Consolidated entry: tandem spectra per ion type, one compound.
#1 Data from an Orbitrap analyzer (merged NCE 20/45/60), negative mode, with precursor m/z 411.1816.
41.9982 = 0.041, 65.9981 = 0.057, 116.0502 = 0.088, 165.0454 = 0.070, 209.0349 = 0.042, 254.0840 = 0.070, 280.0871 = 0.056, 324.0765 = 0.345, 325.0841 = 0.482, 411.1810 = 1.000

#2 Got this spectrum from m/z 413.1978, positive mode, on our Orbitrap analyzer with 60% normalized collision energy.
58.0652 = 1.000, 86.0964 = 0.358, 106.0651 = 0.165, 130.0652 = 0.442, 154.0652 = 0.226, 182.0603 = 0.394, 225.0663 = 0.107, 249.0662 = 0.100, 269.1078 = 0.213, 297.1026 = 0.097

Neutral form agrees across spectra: 412.1889 from 411.1816 as [M-H]-, 412.1905 from 413.1978 as [M+H]+.
Which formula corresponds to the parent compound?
C25H24N4O2
Annotate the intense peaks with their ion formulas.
from the [M+H]+ precursor, 269.1078 C19H13N2+; 154.0652 C11H8N+; 130.0652 C9H8N+; 86.0964 C5H12N+; 58.0652 C3H8N+
What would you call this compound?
bisindolylmaleimide i
What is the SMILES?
CN(C)CCCn1cc(C2=C(c3c[nH]c4ccccc34)C(=O)NC2=O)c2ccccc21
